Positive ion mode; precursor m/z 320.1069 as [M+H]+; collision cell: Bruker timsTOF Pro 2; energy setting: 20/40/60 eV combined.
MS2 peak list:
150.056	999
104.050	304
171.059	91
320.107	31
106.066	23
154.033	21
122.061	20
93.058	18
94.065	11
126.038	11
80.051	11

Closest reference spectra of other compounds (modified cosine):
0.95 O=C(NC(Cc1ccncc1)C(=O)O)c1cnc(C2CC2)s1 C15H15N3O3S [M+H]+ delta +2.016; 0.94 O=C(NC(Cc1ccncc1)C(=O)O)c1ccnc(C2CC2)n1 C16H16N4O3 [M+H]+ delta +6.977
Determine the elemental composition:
C15H17N3O3S
Determine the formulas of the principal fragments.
171.059 C7H11N2OS+; 150.056 C8H8NO2+; 104.050 C7H6N+
Moieties:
carboxylic acid; amide; pyridine; thiazole
SMILES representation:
CCc1nc(C)c(C(=O)NC(Cc2ccncc2)C(=O)O)s1
